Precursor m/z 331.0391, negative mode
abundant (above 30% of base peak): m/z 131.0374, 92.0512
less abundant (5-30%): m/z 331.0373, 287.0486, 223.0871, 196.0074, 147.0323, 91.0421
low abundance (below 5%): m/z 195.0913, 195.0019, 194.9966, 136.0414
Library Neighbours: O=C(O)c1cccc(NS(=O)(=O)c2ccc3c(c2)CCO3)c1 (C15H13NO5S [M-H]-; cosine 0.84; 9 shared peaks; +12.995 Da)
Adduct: [M-H]-
Formula: C15H12N2O5S
Fragments: 287.0486 C14H11N2O3S-; 131.0374 C8H5NO-; 92.0512 C6H6N-
Smiles: O=C1Cc2cc(S(=O)(=O)Nc3cccc(C(=O)O)c3)ccc2N1
Name: 3-(2-oxo-2,3-dihydro-1H-indole-5-sulfonamido)benzoic acid
Instrument: Bruker timsTOF Pro 2
Collision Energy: 40 eV
Ccs: 175.5
